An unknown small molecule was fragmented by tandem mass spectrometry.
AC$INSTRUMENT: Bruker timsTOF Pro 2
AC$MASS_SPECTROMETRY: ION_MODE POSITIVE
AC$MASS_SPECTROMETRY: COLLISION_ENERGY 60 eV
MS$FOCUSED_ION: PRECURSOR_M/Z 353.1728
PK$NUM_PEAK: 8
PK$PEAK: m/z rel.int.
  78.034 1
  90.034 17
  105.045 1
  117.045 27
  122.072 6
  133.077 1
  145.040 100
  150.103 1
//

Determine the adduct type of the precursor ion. [M+H]+. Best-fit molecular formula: C18H20N6O2. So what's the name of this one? N-[2-(1-ethyl-1H-pyrazol-5-yl)-6-oxopiperidin-3-yl]pyrazolo[1,5-a]pyridine-3-carboxamide. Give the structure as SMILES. C1CC(NC(=O)c2cnn3ccccc23)C(c2ccnn2CC)NC1=O.
